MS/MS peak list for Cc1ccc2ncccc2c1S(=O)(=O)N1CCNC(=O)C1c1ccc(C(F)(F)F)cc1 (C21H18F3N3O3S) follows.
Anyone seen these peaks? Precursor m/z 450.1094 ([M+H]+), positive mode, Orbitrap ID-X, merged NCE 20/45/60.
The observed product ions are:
(142.065,509) C10H8N+
(143.073,999) C10H9N+
(144.081,167) C10H10N+
(158.060,204) C10H8NO+
(160.076,197) C10H10NO+
(206.027,138) C10H8NO2S+
(215.079,82) C10H10F3N2+
(221.073,52)
(223.068,155) C11H9F2N2O+
(224.076,80)
(243.074,56) C11H10F3N2O+
(450.110,229) C21H19F3N3O3S+
